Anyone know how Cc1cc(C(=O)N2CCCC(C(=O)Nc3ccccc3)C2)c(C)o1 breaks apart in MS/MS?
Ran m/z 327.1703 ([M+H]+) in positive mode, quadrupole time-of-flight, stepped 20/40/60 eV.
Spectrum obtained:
81.0336,"65" C5H5O+; 123.0443,"1000" C7H7O2+; 178.0862,"32" C10H12NO2+; 187.1236,"49" C12H15N2+; 206.1178,"30" C12H16NO2+; 231.1129,"38" C13H15N2O2+; 234.1128,"349" C13H16NO3+; 327.1701,"105" C19H23N2O3+
Collision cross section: 180.2
